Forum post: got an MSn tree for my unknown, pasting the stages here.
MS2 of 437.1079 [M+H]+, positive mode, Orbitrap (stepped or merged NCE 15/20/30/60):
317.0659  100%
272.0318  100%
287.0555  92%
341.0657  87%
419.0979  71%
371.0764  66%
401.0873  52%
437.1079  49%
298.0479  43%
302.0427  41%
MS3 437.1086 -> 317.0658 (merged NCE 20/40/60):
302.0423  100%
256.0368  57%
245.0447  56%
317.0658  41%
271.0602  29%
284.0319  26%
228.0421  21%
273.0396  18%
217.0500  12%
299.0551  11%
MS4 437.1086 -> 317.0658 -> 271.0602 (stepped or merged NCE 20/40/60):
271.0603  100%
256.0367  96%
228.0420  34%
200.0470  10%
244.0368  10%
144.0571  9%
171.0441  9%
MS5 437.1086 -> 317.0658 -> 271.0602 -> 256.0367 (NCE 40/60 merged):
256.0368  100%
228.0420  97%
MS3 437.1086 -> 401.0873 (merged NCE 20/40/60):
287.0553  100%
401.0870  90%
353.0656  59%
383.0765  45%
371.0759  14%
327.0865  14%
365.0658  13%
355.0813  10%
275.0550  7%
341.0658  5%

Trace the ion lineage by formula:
C20H21O11+ -(C4H8O4)-> C16H13O7+ -(CH2O2)-> C15H11O5+ -(CH3)-> C14H8O5+
C20H21O11+ -(H4O2)-> C20H17O9+
1. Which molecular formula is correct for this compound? C20H20O11
2. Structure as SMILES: C1(O)C(c2c(O)cc3oc4c(OC)c(O)ccc4c(=O)c3c2O)OC(CO)C(O)C1O
3. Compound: Irisxanthone
